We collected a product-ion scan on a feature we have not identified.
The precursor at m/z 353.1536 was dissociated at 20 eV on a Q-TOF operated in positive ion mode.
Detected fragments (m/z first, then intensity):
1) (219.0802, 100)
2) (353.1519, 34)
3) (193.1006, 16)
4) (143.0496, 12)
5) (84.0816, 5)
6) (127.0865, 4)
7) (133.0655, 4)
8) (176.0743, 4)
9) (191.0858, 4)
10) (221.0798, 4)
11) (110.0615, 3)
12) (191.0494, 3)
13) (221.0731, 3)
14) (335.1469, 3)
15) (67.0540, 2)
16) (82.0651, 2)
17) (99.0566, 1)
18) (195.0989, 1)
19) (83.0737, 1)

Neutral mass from [M+H]+: 353.1536 - 1.0073 = 352.1463 Da.
Formula: C17H24N2O4S, +1.8 ppm, RDBE 7 (one of 70 candidates at 10 ppm).
Subformula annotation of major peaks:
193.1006 C7H17N2O2S+, loss of C10H8O2
176.0743 C7H14NO2S+, loss of C10H11NO2
143.0496 C10H7O+, loss of C7H18N2O3S
133.0655 C9H9O+, loss of C8H16N2O3S
127.0865 C6H11N2O+, loss of C11H14O3S
110.0615 C6H8NO+, loss of C11H17NO3S
84.0816 C5H10N+, loss of C12H15NO4S; tetrahydropyridinium (piperidine type)
Best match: CCS(=O)(=O)NC1CCN(C(=O)C2(O)Cc3ccccc3C2)CC1 [C17H24N2O4S]
